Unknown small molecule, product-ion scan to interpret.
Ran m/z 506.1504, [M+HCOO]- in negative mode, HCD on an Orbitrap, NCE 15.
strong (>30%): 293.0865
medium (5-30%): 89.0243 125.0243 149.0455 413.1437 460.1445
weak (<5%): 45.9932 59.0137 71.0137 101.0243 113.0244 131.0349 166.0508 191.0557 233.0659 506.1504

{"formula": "C19H27NO12", "smiles": "O=[N+]([O-])CCc1ccc(OC2OC(COC3OCC(O)C(O)C3O)C(O)C(O)C2O)cc1", "name": "Thalictricoside", "reported_from": "Sagittaria trifolia"}
